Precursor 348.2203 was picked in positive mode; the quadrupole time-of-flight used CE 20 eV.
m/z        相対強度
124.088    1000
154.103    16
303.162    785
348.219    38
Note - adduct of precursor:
[M+H]+
Candidate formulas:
C18H26FN5O (+2.5 ppm), C15H30FN5OS (-7.2 ppm), C13H29N7O2S (+7.7 ppm), C17H34ClN3S (-9.1 ppm); 18 CHNOPSFCl formulas within 10 ppm
Neutral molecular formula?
C18H26FN5O
Molecular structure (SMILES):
CN(C)C(CNC(=O)NCCCc1cccc(F)c1)c1cnn(C)c1
